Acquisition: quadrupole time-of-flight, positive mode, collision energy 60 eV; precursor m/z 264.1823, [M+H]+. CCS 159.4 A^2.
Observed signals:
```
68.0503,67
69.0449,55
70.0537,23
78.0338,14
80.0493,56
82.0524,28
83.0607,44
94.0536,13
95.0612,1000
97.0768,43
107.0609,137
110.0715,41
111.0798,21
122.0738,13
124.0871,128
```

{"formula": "C13H21N5O", "rdbe": "6", "groups": "methoxy; aniline nitrogen; pyrazole", "smiles": "c1cc(CNc2c(C)nn(CCOC)c2C)n(C)n1"}
